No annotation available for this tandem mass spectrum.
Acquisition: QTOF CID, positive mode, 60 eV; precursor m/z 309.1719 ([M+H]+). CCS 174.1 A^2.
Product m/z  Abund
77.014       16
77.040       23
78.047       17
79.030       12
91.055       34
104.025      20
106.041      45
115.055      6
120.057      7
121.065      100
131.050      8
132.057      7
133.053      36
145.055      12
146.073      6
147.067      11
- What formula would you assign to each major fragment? 133.053 C6H5N4+, 121.065 C8H9O+, 106.041 C5H4N3+
- Informative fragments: 121.065 = methoxybenzyl, 91.055 = benzyl/tropylium, 77.040 = phenyl
- Composition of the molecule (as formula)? C18H20N4O
- Substructures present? methoxy; aniline nitrogen; nitrile; benzene ring; piperidine
- Which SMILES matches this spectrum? COc1ccc(CC2CCN(c3cnc(C#N)cn3)CC2)cc1
